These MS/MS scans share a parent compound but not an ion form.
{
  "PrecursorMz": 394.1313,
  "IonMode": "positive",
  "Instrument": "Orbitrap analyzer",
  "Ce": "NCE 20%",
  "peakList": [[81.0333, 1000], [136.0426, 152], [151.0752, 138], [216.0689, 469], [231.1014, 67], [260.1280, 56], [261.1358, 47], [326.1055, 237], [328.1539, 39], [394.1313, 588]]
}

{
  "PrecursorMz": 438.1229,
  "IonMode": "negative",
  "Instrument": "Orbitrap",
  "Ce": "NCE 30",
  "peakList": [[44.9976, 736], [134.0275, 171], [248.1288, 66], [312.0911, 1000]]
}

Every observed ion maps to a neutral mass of 393.1240 from 394.1313 as [M+H]+; 393.1247 from 438.1229 as [M+HCOO]-.
{"formula": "C19H23NO6S", "fragments": "from the [M+HCOO]- precursor, 312.0911 C14H18NO5S-; 248.1288 C14H18NO3-; 134.0275 C4H8NO2S-", "smiles": "COc1ccc(CC(=O)N2CCC(S(=O)(=O)Cc3ccco3)C2)cc1OC"}
